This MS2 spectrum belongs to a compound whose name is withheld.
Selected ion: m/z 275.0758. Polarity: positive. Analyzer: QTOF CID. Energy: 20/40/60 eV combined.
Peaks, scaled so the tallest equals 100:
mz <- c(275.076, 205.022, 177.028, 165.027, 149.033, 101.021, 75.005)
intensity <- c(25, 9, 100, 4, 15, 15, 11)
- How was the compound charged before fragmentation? [M+H]+
- MONOISOTOPIC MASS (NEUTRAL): 274.0678
- What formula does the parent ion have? C10H10F3N4O2+
- Interpreted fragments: 177.028 C6H4F3N2O+; 165.027 C5H4F3N2O+; 149.033 C5H4F3N2+
- Fragment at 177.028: C6H4F3N2O+
- Which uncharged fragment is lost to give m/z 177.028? C4H6N2O
- Candidate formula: C10H9F3N4O2
- Hydrogen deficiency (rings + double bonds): 7
- Functional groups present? trifluoromethyl
- What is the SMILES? CCc1noc(Cn2nc(C(F)(F)F)ccc2=O)n1
- Known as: 2-[(3-ethyl-1,2,4-oxadiazol-5-yl)methyl]-6-(trifluoromethyl)-2,3-dihydropyridazin-3-one
